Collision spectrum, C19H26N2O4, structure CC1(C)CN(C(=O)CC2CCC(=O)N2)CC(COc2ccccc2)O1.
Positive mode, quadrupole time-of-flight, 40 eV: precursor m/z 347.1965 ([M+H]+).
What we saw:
77.0392 (3), 84.0448 (35), 84.0813 (25), 86.0969 (10), 105.0705 (19), 107.0499 (10), 110.0973 (15), 128.1078 (16), 133.0657 (38), 138.0922 (29), 150.0923 (3), 170.1187 (29), 204.1399 (3), 222.1496 (100), 246.1490 (16), 264.1598 (15)
Ion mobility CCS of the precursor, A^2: 187.2
